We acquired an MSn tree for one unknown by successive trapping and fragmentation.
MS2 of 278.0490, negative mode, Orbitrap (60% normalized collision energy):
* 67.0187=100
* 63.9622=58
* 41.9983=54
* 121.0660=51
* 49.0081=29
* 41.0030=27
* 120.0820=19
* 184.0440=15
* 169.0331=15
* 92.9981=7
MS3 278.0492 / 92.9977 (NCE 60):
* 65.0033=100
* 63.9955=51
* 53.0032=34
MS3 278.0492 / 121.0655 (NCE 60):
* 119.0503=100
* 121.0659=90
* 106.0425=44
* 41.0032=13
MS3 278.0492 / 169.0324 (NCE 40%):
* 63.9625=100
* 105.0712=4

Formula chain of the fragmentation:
C13H12NO4S-, minus C8H11NO2S gives C5HO2-
C13H12NO4S-, minus C5H3NO2 gives C8H9O2S-
- Which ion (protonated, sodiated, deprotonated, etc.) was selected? [M-H]-
- Proposed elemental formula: C13H13NO4S
- What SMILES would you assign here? Cc1ccc(S(=O)(=O)NC(=O)c2ccco2)cc1C
